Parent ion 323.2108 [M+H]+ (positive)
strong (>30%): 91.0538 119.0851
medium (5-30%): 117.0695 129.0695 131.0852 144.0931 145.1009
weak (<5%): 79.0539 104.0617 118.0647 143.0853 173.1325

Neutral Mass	322.2045
Formula	C21H26N2O
Precursor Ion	C21H27N2O+
Smiles	CCc1ccc(CC(C)(C)C=NNC(=O)Cc2ccccc2)cc1
Instrument	Orbitrap ID-X
Collision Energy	NCE 60
